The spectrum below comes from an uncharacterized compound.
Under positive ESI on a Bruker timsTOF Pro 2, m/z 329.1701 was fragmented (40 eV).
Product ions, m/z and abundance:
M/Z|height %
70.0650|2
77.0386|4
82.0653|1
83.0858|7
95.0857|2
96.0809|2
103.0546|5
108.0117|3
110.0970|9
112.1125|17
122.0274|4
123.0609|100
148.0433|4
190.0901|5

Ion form [M+H]+; neutral M computed as 329.1701 - 1.0073 = 328.1628.
Taking C16H25FN2O2S from the 42 candidates at 10 ppm (+2.3 ppm error, RDBE 5).
Can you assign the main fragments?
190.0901 C8H16NO2S+, loss of C8H10FN
148.0433 C5H10NO2S+, loss of C11H16FN
123.0609 C8H8F+, loss of C8H18N2O2S
122.0274 C3H8NO2S+, loss of C13H18FN
112.1125 C7H14N+, loss of C9H12FNO2S
110.0970 C7H12N+, loss of C9H14FNO2S
103.0546 C8H7+, loss of C8H19FN2O2S
83.0858 C6H11+, loss of C10H15FN2O2S
77.0386 C6H5+, loss of C10H21FN2O2S; phenyl
Here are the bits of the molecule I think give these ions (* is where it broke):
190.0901 *C1CCN(S(C)(=O)=O)CC1CC
148.0433 *C(CC)CN(*)S(C)(=O)=O
123.0609 *Cc1cc(C)ccc1F
112.1125 *C1CCN(*)CC1CC
Spectrum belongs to 3-ethyl-N-[(2-fluoro-5-methylphenyl)methyl]-1-methanesulfonylpiperidin-4-amine (C16H25FN2O2S); structure given as CCC1CN(S(C)(=O)=O)CCC1NCc1cc(C)ccc1F.
